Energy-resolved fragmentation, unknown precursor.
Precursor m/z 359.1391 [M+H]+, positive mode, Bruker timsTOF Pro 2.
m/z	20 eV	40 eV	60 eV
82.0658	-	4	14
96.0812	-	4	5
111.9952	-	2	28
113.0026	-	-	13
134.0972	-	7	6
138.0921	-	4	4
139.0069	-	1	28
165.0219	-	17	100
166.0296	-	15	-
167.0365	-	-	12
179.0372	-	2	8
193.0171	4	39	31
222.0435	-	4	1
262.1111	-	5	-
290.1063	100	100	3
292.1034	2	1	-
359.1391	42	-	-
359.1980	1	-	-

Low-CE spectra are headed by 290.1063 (C15H17ClN3O+); high-CE spectra are headed by 165.0219 (C8H6ClN2+).
- MolecularFormula: C17H19ClN6O
- Molecular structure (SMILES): O=c1cc(CN2CCC(Cn3ccnn3)CC2)nc2ccc(Cl)cn12
- State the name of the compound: 7-chloro-2-({4-[(1H-1,2,3-triazol-1-yl)methyl]piperidin-1-yl}methyl)-4H-pyrido[1,2-a]pyrimidin-4-one
